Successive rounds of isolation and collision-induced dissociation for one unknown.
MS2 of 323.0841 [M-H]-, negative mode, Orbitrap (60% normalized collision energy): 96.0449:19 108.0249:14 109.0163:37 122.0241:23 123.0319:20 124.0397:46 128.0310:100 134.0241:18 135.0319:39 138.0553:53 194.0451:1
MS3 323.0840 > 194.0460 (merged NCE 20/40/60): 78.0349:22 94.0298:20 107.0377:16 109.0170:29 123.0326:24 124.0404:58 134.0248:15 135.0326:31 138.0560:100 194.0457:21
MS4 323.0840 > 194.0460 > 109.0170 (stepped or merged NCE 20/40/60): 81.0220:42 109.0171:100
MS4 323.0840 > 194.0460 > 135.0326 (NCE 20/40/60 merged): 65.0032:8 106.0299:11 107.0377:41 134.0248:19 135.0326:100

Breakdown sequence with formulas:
C15H13F2N2O4- -(C6H5F2N)-> C9H8NO4- -(C4H5O2)-> C5H3NO2-
C15H13F2N2O4- -(C6H5F2N)-> C9H8NO4- -(C2H3O2)-> C7H5NO2-
Question: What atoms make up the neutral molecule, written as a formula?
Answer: C15H14F2N2O4
Question: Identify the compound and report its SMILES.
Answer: COc1cn(CC(=O)Nc2ccc(F)cc2F)c(CO)cc1=O
